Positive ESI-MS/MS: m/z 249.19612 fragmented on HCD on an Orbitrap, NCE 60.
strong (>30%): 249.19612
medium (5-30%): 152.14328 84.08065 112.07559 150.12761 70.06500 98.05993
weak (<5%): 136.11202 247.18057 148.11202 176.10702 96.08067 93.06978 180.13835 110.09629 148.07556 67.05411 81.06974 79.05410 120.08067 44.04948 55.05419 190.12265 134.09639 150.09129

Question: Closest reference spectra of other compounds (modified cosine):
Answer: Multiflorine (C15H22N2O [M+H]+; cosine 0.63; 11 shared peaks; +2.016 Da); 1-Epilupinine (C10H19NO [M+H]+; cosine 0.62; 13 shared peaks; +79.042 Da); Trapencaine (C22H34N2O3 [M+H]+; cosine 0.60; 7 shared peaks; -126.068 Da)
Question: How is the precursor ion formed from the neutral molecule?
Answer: [M+H]+
Question: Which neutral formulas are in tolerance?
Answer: C15H24N2O (-0.1 ppm), C12H25FN2O2 (-4.7 ppm)
Question: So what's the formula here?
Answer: C15H24N2O
Question: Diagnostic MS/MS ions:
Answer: 84.08065 = tetrahydropyridinium (piperidine type)
Question: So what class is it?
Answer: Alkaloids and derivatives > Lupin alkaloids > Matrine alkaloids
Question: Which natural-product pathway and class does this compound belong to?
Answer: Alkaloids > Lysine alkaloids
Question: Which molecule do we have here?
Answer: Sophoridine
Question: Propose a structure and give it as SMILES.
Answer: O=C1CCCC2C3CCCN4CCCC(CN12)C34
